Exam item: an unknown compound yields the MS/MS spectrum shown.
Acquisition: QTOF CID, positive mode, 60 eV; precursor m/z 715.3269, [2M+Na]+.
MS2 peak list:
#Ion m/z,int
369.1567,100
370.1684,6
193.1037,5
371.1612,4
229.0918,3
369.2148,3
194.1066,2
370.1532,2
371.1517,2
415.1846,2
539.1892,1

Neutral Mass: 346.1681
Precursor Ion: C44H44N4NaO4+
Fragments: 369.1567 C22H22N2NaO2+
Formula: C22H22N2O2
Rdbe: 13
Groups: amide; nitrile; benzene ring
Name: 4-cyano-N-(6-phenyl-2,3-dihydro-1H-inden-1-yl)oxane-4-carboxamide
Smiles: N#CC1(C(=O)NC2CCc3ccc(-c4ccccc4)cc32)CCOCC1
